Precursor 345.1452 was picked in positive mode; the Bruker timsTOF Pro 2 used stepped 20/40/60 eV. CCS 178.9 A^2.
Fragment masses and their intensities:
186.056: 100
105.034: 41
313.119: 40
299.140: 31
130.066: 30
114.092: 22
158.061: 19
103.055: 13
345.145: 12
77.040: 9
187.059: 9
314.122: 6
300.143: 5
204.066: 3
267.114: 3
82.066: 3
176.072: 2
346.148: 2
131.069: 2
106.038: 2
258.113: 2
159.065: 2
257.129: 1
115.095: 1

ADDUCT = [M+H]+
NEUTRAL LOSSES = CH4O (methanol) to 313.119; CH2O2 (formic acid (or H2O + CO)) to 299.140
FORMULA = C18H20N2O5
SMILES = COCC1(C(=O)O)CCCN1C(=O)c1nc(C)oc1-c1ccccc1
